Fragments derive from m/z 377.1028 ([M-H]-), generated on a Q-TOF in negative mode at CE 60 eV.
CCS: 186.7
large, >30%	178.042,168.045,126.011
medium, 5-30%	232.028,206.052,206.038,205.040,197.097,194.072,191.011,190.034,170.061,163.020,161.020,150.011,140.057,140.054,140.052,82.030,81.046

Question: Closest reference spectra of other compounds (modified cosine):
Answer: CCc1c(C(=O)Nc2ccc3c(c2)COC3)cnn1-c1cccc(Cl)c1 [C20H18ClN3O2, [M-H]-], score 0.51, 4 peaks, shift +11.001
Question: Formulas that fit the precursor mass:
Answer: C17H19ClN4O4 (+1.6 ppm), C12H24FO10P (+2.6 ppm), C12H17ClF2N8O2 (-8.0 ppm); 150 CHNOPSFCl formulas within 10 ppm
Question: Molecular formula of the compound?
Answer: C17H19ClN4O4
Question: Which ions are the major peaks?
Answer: 232.028 C11H7ClN3O-; 206.052 C10H9ClN3-; 81.046 C4H5N2-
Question: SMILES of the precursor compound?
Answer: CCc1c(C(=O)N2CCOC(CC(=O)O)C2)nnn1-c1cccc(Cl)c1
